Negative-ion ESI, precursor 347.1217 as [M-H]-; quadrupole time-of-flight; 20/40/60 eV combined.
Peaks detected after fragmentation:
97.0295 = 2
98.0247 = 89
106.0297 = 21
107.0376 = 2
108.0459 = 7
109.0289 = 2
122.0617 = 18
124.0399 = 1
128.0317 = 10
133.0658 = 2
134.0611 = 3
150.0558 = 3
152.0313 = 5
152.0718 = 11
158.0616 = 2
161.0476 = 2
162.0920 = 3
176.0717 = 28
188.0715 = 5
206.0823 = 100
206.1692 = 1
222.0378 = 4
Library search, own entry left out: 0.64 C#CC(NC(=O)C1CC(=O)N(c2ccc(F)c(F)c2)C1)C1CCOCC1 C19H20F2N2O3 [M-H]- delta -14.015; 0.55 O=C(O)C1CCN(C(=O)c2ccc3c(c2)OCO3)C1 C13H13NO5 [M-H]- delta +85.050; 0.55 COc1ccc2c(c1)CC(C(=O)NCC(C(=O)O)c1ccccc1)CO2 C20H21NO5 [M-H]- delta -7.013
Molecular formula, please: C18H18F2N2O3
What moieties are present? amide; lactam; benzene ring; aryl fluoride; alkyne
Assigned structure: C#CC(NC(=O)C1CC(=O)N(c2ccc(F)c(F)c2)C1)C1CCCO1
